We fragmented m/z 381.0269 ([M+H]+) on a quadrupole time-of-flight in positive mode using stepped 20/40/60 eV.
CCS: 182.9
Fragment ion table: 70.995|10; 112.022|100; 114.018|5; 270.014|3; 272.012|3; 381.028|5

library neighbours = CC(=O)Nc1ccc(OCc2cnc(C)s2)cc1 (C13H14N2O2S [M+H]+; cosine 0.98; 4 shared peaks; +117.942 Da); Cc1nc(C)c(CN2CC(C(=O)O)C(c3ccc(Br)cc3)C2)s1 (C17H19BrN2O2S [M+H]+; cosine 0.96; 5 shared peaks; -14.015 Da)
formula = C16H17BrN2O2S
precursor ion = C16H18BrN2O2S+
fragments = 270.014 C11H13BrNO2+, 112.022 C5H6NS+
smiles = Cc1ncc(CN2CC(C(=O)O)C(c3ccc(Br)cc3)C2)s1
